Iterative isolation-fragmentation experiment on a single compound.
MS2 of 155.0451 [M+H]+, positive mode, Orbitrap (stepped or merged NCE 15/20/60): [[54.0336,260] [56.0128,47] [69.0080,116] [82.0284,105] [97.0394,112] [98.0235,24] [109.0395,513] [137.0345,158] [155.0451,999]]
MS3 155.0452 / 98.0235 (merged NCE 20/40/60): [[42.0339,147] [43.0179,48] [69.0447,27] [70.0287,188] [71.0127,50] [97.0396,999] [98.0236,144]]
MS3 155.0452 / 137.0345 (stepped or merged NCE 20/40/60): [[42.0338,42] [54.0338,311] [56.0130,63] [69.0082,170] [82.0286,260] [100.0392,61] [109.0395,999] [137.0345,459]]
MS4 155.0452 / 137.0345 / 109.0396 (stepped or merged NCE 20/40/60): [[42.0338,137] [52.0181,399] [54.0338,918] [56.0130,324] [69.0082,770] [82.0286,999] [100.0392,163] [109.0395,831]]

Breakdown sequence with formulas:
C6H7N2O3+, minus C2H3NO gives C4H4NO2+
C6H7N2O3+, minus H2O gives C6H5N2O2+, minus CO gives C5H5N2O+
{"formula": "C6H6N2O3", "smiles": "O=C(O)Cn1cccnc1=O"}
